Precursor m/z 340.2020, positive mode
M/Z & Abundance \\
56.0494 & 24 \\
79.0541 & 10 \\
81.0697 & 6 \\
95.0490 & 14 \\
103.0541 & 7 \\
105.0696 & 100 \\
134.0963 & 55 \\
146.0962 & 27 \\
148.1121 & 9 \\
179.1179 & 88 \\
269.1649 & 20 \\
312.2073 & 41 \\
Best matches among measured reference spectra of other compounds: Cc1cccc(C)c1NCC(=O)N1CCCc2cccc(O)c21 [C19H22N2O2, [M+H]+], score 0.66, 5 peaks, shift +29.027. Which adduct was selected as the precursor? [M+H]+. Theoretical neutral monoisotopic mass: 339.1947. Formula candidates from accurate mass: C20H25N3O2 (+0.1 ppm), C17H29ClF3N (+1.9 ppm), C15H28F3N3S (-2.6 ppm), C15H26ClN7 (+2.7 ppm), C18H30NO3P (-4.7 ppm); 14 CHNOPSFCl formulas within 5 ppm. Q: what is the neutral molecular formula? C20H25N3O2. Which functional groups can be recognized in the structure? lactam; tertiary amine; benzene ring. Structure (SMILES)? C1CCN(Cc2noc3c2CCCC3)C(Cc2ccccc2)C(=O)N1. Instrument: Orbitrap ID-X, MSn scans merged into one pseudo-MS2. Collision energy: stepped or merged NCE 20/30/40/60.
